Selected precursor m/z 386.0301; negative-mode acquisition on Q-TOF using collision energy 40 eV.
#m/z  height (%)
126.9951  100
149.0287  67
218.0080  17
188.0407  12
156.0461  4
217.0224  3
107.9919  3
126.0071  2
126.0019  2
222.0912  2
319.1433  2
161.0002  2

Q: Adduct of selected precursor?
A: [M-H]-
Q: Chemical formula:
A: C16H18ClNO4S2
Q: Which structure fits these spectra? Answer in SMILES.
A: O=S(=O)(Cc1csc(COc2ccc(Cl)cc2)n1)CC1CCOC1
